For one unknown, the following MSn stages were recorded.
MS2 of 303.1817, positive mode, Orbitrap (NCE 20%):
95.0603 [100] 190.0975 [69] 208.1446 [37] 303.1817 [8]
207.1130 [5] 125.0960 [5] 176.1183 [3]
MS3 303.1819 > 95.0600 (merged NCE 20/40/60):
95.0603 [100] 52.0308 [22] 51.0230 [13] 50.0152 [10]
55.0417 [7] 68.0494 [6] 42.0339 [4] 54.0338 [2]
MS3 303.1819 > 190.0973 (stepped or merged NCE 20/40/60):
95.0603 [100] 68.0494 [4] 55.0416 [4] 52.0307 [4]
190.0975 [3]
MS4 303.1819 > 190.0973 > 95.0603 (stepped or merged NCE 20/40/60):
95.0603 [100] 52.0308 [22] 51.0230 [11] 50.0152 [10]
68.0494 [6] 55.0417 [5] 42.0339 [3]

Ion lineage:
C16H23N4O2+ -(C11H16N2O2)-> C5H7N2+
C16H23N4O2+ -(C6H11NO)-> C10H12N3O+ -(C5H5NO)-> C5H7N2+
1. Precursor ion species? [M+H]+
2. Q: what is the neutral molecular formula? C16H22N4O2
3. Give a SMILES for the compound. COC1CC(COc2cccnc2)N(Cc2ccnn2C)C1
